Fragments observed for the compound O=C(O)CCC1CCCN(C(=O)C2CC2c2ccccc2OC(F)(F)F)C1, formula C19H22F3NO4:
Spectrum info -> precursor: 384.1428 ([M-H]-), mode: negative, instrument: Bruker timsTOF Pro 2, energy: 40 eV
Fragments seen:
Intense (above 30% of base peak)	84.9910 [CF3O-]
Moderate (5-30%)	384.1430 [C19H21F3NO4-],156.1057,340.1534 [C18H21F3NO2-]
Faint (below 5%)	156.0988,138.0932,298.1444 [C18H20NO3-]
